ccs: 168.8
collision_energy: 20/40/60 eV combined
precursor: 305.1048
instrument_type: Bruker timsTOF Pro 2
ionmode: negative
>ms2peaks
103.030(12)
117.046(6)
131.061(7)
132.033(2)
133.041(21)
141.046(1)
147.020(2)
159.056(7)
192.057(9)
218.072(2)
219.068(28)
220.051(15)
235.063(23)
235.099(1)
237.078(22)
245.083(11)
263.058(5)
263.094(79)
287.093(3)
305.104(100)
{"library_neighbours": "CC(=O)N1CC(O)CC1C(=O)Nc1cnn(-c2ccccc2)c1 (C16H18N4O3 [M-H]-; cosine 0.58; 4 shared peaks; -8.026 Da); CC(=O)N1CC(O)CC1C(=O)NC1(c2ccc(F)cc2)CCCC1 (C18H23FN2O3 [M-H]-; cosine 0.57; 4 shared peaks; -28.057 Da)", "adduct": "[M-H]-", "candidate_formulas": "C17H14N4O2 (+1.3 ppm), C14H18ClF3N2 (+3.3 ppm), C8H21F2N4O2PS (+9.8 ppm); 46 CHNOPSFCl formulas within 10 ppm", "formula": "C17H14N4O2", "fragments": "263.094 C15H11N4O-; 235.063 C13H7N4O-; 219.068 C13H7N4-", "smiles": "CC1CC(=O)Nc2ccccc2N1C(=O)c1ccc(C#N)cn1"}
